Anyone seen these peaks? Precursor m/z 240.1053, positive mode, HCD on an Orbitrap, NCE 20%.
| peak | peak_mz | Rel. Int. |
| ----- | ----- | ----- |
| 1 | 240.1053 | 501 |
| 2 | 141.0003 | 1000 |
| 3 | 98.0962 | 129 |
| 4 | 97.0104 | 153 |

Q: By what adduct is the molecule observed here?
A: [M+H]+
Q: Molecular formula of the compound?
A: C12H17NO2S
Q: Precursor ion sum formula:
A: C12H18NO2S+
Q: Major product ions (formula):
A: 141.0003 C6H5O2S+; 98.0962 C6H12N+; 97.0104 C5H5S+
Q: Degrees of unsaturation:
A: 5
Q: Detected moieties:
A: carboxylic acid; tertiary amine; piperidine; thiophene
Q: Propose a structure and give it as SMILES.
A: CC1CCCCN1Cc1ccc(C(=O)O)s1
